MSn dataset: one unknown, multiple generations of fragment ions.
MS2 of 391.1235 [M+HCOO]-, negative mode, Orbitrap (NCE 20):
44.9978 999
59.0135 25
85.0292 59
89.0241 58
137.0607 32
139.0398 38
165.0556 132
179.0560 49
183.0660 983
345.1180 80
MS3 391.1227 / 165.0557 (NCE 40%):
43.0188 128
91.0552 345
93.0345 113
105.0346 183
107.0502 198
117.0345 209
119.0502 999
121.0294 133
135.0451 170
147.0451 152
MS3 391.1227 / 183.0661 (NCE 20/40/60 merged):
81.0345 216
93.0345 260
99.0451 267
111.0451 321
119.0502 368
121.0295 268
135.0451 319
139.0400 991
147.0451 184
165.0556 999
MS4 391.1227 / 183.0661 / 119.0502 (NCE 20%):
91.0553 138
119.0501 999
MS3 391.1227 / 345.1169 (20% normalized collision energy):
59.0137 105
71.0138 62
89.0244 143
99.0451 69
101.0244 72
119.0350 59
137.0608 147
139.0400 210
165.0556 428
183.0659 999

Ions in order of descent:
C16H23O11-, minus C7H14O8 gives C9H9O3-
C16H23O11-, minus C7H12O7 gives C9H11O4-, minus CH4O3 gives C8H7O-
C16H23O11-, minus CH2O2 gives C15H21O9-
Q: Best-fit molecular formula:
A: C15H22O9
Q: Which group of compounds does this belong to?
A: Prenol lipids / Terpene glycosides
Q: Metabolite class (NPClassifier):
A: Terpenoids; Monoterpenoids
Q: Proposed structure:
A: OCC1=CC(O)C2C=COC(OC3OC(CO)C(O)C(O)C3O)C12
Q: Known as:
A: Aucubin
